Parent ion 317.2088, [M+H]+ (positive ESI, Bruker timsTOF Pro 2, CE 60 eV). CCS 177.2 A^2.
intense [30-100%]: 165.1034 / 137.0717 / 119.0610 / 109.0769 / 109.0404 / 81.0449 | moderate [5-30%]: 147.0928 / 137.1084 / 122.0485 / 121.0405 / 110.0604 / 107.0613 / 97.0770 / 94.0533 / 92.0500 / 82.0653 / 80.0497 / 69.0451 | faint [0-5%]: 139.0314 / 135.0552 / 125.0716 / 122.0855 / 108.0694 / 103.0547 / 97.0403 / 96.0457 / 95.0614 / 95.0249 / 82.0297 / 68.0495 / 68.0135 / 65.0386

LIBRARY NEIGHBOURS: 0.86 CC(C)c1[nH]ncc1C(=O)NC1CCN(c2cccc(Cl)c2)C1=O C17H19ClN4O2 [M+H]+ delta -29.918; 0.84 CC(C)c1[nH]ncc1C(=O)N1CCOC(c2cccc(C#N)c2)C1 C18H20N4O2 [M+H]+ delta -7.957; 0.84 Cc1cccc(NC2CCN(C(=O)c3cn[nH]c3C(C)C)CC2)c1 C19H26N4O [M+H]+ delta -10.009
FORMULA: C16H24N6O
NAME: 1-[1-ethyl-3-(propan-2-yl)-1H-pyrazole-4-carbonyl]-3-(1H-1,2,4-triazol-1-yl)piperidine
SMILES: CC(C)c1nn(CC)cc1C(=O)N1CCCC(n2cncn2)C1
